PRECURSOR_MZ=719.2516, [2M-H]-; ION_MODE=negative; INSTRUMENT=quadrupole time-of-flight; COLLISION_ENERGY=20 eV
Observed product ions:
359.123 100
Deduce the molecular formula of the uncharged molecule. C16H19F3N2O4. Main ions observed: 359.123 C16H18F3N2O4-.
